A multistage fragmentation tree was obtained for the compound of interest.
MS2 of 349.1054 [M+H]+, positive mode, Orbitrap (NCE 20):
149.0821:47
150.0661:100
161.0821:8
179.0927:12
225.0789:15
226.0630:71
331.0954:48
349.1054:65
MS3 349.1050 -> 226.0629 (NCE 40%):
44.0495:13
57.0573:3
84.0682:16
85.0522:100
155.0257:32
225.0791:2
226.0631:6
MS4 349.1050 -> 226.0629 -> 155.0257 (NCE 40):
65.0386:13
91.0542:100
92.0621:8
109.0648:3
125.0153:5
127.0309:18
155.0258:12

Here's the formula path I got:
C16H18ClN4O3+ -(C5H5N3O)-> C11H13ClNO2+ -(C3H5NO)-> C8H8ClO+
{"formula": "C16H17ClN4O3", "smiles": "Cc1cc(OCC(=O)NCCNC(=O)c2cnccn2)ccc1Cl"}
